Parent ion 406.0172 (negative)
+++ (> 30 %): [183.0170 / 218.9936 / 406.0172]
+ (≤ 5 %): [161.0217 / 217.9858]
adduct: [M-H]-
candidate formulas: C17H4ClF2N9 (-0.4 ppm), C14H16Cl2F4NO2P (+3.2 ppm), C16H8ClF6N3O (-3.8 ppm), C12H13Cl2FN7O2P (+3.8 ppm), C16H7F6NO5 (+4.0 ppm); 119 CHNOPSFCl formulas within 5 ppm
formula: C16H8ClF6N3O
fragments: 218.9936 C8H3ClF3N2-, 183.0170 C8H2F3N2-
smiles: O=C(Nc1ccc(C(F)(F)F)cc1)c1cc(Cl)cc2[nH]c(C(F)(F)F)nc12
instrument: Orbitrap ID-X
collision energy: stepped or merged NCE 20/60
